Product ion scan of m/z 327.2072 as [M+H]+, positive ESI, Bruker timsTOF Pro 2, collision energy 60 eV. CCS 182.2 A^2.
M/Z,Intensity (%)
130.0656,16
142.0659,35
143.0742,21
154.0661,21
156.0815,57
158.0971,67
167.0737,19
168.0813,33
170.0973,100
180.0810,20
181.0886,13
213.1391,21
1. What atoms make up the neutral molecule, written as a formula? C20H26N2O2
2. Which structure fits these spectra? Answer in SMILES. CC(C)C(O)CC(=O)N1CCC(c2cccc3cnccc23)CC1
